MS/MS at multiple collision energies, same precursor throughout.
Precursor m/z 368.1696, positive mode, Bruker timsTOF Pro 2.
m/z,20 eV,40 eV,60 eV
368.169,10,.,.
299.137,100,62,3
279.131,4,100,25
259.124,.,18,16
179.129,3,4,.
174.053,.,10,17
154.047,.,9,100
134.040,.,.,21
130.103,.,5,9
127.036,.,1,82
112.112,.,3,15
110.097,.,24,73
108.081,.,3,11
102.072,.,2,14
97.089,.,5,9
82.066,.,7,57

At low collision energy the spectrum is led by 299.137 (C15H18F3N2O+); at high energy, 154.047 (C8H6F2N+) takes over.
Which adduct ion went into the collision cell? [M+H]+
Formula: C17H20F3N5O
2D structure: O=C(CN1CCC(Cn2ccnn2)CC1)Nc1ccccc1C(F)(F)F
